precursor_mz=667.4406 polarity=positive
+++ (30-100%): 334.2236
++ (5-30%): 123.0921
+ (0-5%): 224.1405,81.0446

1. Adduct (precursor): [2M+H]+
2. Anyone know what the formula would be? C17H27N5O2
3. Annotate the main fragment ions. 334.2236 C17H28N5O2+; 123.0921 C7H11N2+
4. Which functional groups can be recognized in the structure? amide; lactam; tertiary amine; imidazole
5. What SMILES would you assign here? CC(C)n1ccnc1CN1CCCN(C(=O)C2CCC(=O)N2)CC1
6. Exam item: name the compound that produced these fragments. 5-(4-{[1-(propan-2-yl)-1H-imidazol-2-yl]methyl}-1,4-diazepane-1-carbonyl)pyrrolidin-2-one
7. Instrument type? Bruker timsTOF Pro 2
8. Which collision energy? 20/40/60 eV combined
9. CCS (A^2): 238.7
